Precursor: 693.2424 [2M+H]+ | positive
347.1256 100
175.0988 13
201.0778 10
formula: C18H14N6O2
rdbe: 15
smiles: Cn1cnnc1-c1cccc(NC(=O)c2n[nH]c(=O)c3ccccc23)c1
name: N-[3-(4-methyl-4H-1,2,4-triazol-3-yl)phenyl]-4-oxo-3,4-dihydrophthalazine-1-carboxamide
instrument: Bruker timsTOF Pro 2
collision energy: 20/40/60 eV combined
ccs: 253.9
